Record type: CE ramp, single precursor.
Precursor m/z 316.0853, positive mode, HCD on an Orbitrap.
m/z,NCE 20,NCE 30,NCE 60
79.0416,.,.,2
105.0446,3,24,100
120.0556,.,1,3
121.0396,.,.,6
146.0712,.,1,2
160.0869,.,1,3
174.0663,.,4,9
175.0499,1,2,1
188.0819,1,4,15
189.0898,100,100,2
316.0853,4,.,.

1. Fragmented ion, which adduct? [M+H]+
2. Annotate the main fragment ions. 189.0898 C10H11N3O+, 188.0819 C10H10N3O+
3. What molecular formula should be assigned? C16H14ClN3O2
4. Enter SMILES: CC(C)(Oc1ccc(Cl)cc1)c1nc(-c2ccncc2)no1
